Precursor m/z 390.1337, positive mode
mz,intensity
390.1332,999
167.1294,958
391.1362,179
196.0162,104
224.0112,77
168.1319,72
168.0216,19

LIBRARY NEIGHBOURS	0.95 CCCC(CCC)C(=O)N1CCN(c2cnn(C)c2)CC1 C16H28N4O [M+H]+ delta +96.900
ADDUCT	[M+H]+
FORMULA	C18H20ClN5O3
PRECURSOR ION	C18H21ClN5O3+
FRAGMENTS	224.0112 C10H7ClNO3+, 196.0162 C9H7ClNO2+, 167.1294 C8H15N4+
GROUPS	amide, lactam, benzene ring, piperidine, aryl chloride
SMILES	Cc1nc(C2CCCN(C(=O)CN3C(=O)COc4ccc(Cl)cc43)C2)n[nH]1
INSTRUMENT	Bruker timsTOF Pro 2
COLLISION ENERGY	20 eV
CCS	187.8
